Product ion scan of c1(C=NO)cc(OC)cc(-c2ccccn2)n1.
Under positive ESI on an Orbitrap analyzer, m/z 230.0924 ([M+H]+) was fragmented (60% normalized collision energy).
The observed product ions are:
m/z=93.0571, I=27
m/z=105.0571, I=20
m/z=117.0571, I=14
m/z=118.0649, I=55
m/z=119.0728, I=37
m/z=130.0649, I=53
m/z=142.0524, I=17
m/z=155.0601, I=100
m/z=156.0679, I=39
m/z=157.0757, I=68
m/z=169.0632, I=42
m/z=169.0766, I=13
m/z=171.0552, I=39
m/z=185.0708, I=42
m/z=186.0786, I=75
m/z=212.0818, I=45
